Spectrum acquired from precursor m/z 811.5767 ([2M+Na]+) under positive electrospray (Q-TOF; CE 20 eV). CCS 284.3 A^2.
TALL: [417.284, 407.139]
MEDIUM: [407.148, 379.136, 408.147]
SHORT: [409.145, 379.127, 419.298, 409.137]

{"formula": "C21H38N4O3", "fragments": "417.284 C21H38N4NaO3+"}
